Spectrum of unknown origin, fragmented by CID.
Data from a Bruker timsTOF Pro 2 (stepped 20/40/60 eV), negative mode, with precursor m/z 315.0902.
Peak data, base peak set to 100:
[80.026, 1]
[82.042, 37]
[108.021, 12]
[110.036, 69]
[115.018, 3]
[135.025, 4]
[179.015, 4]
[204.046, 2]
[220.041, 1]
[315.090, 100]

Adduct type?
[M-H]-
Molecule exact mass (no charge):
316.0972
What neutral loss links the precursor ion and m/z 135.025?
C7H8N4O2
Which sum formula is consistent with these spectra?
C15H13FN4O3
What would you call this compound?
4-(7-fluoro-1-benzofuran-4-carbonyl)-3-(1H-1,2,4-triazol-3-yl)morpholine
Molecular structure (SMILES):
O=C(c1ccc(F)c2occc12)N1CCOCC1c1nc[nH]n1
